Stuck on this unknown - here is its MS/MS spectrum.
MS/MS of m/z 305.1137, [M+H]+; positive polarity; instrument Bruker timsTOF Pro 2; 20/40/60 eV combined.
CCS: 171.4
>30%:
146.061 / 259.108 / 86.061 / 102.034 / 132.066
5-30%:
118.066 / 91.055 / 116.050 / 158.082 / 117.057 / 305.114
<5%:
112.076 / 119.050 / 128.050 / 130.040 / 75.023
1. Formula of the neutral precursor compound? C15H16N2O5
2. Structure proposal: CC(Oc1cccc(C#N)c1)C(=O)N1CCOCC1C(=O)O
